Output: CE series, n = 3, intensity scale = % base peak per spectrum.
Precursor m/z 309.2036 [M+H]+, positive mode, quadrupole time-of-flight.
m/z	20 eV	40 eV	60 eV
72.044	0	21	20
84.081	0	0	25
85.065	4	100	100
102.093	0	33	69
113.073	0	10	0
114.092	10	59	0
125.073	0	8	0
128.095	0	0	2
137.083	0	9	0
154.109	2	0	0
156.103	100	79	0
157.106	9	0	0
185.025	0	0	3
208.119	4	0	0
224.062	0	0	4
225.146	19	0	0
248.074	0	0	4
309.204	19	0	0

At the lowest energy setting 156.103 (C8H14NO2+) is the base peak; at the highest, 85.065 (C5H9O+) is.
{"fragments": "225.146 C9H17N6O+; 156.103 C8H14NO2+; 114.092 C6H12NO+; 113.073 C5H9N2O+; 102.093 C5H12NO+; 85.065 C5H9O+; 84.081 C5H10N+; 72.044 C3H6NO+", "formula": "C14H24N6O2", "smiles": "CC(C)CC(=O)NCCC(=O)NC(C)c1nnnn1C1CC1"}
